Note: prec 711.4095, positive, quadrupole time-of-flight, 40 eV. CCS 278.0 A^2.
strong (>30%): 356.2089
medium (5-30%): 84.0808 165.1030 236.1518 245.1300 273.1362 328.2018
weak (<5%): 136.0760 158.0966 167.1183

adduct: [2M+H]+
formula: C19H25N5O2
fragments: 356.2089 C19H26N5O2+, 273.1362 C14H17N4O2+, 236.1518 C11H18N5O+, 84.0808 C5H10N+
smiles: Cc1c(C(=O)N2CCOC(c3ccccc3)C2)nnn1C1CCNCC1
